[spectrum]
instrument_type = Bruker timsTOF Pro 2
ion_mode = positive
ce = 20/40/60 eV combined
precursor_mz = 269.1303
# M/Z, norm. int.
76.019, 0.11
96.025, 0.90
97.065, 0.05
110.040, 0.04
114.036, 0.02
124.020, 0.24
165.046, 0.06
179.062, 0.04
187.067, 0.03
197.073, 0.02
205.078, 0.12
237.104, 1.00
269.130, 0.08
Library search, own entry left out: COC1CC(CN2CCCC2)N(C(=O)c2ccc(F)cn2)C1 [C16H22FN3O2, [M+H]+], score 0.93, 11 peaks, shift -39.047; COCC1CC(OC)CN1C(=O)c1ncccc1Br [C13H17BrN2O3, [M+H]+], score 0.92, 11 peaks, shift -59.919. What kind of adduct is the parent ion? [M+H]+. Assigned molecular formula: C13H17FN2O3. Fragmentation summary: 237.104 C12H14FN2O2+, 205.078 C11H10FN2O+, 187.067 C11H8FN2+, 179.062 C9H8FN2O+, 165.046 C8H6FN2O+, 124.020 C6H3FNO+, 97.065 C6H9O+, 96.025 C5H3FN+. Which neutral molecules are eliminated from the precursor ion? CH4O (methanol) to 237.104. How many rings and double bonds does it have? 6. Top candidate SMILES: COCC1CC(OC)CN1C(=O)c1ccc(F)cn1.
